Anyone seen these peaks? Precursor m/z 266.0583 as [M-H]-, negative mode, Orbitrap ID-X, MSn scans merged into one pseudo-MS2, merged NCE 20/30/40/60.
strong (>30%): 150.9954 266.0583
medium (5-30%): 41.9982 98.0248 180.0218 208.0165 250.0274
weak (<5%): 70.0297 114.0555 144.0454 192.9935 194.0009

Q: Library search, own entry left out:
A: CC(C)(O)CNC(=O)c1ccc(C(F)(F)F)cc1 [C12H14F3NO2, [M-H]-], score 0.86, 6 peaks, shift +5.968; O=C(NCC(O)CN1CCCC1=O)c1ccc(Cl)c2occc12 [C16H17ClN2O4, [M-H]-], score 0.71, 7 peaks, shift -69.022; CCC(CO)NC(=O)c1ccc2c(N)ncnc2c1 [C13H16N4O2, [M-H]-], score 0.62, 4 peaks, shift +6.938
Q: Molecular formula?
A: C13H14ClNO3
Q: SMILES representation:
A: c1(Cl)ccc(C(=O)NCC(C)(C)O)c2ccoc12
